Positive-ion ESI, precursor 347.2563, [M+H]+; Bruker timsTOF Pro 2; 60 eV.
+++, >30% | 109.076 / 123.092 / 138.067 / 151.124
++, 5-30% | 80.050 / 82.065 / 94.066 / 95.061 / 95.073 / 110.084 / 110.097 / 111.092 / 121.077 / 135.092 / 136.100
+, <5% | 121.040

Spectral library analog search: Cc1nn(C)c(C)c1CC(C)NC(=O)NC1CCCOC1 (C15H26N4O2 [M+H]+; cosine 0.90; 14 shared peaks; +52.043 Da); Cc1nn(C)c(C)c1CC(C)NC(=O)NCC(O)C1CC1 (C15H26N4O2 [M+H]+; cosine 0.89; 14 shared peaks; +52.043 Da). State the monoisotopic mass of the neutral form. 346.2481. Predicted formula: C18H30N6O. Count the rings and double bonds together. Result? 7. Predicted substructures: urea; pyrazole. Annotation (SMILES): Cc1nn(C)c(C)c1CC(C)NC(=O)Nc1c(C)nn(C(C)C)c1C. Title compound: 3-[3,5-dimethyl-1-(propan-2-yl)-1H-pyrazol-4-yl]-1-[1-(1,3,5-trimethyl-1H-pyrazol-4-yl)propan-2-yl]urea.
